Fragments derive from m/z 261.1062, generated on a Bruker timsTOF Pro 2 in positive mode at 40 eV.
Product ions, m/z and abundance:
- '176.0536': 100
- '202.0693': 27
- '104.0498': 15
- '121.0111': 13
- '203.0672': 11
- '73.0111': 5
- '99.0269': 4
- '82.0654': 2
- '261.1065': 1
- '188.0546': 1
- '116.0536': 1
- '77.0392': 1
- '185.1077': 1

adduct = [M+H]+
formula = C14H16N2OS
smiles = CC(=O)NC(C)c1sc(-c2ccccc2)nc1C
